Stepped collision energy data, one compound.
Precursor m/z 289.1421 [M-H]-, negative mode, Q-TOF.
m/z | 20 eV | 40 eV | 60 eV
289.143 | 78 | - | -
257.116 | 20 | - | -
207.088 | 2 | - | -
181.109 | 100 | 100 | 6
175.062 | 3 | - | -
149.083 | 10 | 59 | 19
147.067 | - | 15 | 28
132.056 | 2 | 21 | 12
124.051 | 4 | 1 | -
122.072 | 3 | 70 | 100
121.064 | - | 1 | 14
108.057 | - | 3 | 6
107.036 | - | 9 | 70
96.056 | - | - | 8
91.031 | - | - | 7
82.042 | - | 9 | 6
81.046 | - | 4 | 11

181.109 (C8H13N4O-) rules the low-energy spectrum, and 122.072 (C6H8N3-) rules the high-energy one.
1. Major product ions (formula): 257.116 C12H13N6O-, 181.109 C8H13N4O-, 149.083 C7H9N4-, 147.067 C7H7N4-, 132.056 C7H6N3-, 122.072 C6H8N3-, 107.036 C4H3N4-, 81.046 C4H5N2-
2. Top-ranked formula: C13H18N6O2
3. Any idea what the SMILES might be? COC1CC(c2nc(C)n[nH]2)N(C(=O)c2cn[nH]c2C)C1
